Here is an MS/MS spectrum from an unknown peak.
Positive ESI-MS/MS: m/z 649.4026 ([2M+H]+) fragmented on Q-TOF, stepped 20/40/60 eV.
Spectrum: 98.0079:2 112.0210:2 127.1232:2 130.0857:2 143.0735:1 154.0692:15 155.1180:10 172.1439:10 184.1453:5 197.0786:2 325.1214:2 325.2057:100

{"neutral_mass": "324.1984", "formula": "C16H28N4OS", "rdbe": "5", "groups": "tertiary amine, urea, pyrrolidine, thiazole", "smiles": "CC(C)Cc1ncc(CNC(=O)N2CCC(CN(C)C)C2)s1"}
